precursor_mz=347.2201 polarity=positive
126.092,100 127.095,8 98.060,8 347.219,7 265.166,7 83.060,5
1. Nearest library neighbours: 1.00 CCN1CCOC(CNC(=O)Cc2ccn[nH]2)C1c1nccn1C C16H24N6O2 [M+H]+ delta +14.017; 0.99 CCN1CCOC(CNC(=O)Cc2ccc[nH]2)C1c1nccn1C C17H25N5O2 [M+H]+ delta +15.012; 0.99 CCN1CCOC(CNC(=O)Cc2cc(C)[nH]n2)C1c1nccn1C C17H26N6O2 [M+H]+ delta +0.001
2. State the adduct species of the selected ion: [M+H]+
3. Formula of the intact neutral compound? C17H26N6O2
4. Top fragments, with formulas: 265.166 C13H21N4O2+, 126.092 C7H12NO+, 98.060 C5H8NO+, 83.060 C4H7N2+
5. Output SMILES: CCN1CCOC(CNC(=O)Cc2cnn(C)c2)C1c1nccn1C
6. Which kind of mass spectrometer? Bruker timsTOF Pro 2
7. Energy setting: 20/40/60 eV combined
8. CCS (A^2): 178.9
